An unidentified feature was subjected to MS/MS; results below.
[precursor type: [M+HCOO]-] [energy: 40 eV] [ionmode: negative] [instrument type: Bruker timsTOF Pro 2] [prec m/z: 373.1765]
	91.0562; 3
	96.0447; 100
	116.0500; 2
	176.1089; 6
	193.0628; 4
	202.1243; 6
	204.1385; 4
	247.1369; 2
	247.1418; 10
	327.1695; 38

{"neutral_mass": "328.1787", "precursor_ion": "C20H25N2O5-", "fragments": "327.1695 C19H23N2O3-, 202.1243 C13H16NO-, 193.0628 C9H9N2O3-, 176.1089 C11H14NO-, 96.0447 C5H6NO-", "neutral_losses": "CH2O2 (formic acid from the adduct) to 327.1695", "formula": "C19H24N2O3", "rdbe": "9", "groups": "amide, benzene ring, furan", "smiles": "CC(C)Cc1ccccc1C(=O)NC(C)C(=O)NCc1ccco1"}
